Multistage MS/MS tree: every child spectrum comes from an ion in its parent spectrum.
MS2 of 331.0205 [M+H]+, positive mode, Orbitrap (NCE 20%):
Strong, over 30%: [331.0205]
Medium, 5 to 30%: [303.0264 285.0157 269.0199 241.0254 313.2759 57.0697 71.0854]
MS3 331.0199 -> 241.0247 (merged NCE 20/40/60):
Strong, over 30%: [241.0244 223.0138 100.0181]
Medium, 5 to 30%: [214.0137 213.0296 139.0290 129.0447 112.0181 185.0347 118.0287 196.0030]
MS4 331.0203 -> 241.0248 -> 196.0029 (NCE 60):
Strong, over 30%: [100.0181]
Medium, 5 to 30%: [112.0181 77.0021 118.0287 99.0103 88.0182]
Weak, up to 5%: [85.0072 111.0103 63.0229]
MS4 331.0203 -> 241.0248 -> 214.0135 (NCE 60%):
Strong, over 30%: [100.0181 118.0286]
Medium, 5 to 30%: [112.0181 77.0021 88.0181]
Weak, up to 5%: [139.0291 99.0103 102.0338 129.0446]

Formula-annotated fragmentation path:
C14H7N2O8+ -(C2H2O4)-> C12H5N2O4+ -(CH3NO)-> C11H2NO3+
C14H7N2O8+ -(C2H2O4)-> C12H5N2O4+ -(CHN)-> C11H4NO4+
- Elemental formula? C14H6N2O8
- Substance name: pyrroloquinoline quinone
- Predicted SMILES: C(=O)(O)c1cc2c([nH]1)-c1c(C(=O)O)cc(C(=O)O)nc1C(=O)C2=O
- Organism(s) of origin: Theonella swinhoei
